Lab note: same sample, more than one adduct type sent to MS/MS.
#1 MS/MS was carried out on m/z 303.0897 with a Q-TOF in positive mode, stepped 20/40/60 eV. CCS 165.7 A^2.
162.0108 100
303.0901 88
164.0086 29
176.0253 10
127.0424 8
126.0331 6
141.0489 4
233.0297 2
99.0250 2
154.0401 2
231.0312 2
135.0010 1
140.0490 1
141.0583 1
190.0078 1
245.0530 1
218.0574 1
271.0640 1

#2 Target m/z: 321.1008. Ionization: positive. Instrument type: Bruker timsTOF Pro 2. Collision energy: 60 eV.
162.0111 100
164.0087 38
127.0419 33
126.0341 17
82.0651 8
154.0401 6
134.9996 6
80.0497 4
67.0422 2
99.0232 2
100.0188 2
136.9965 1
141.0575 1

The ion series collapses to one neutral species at 320.0930 from 303.0897 as [M+H-H2O]+; 320.0935 from 321.1008 as [M+H]+.
formula	C16H17ClN2O3
fragments	from the [M+H]+ precursor, 162.0111 C9H5ClN+, 127.0419 C9H5N+, 126.0341 C9H4N+, 82.0651 C5H8N+, 80.0497 C5H6N+
smiles	COC1CC(CO)N(C(=O)c2ccc3ccc(Cl)cc3n2)C1
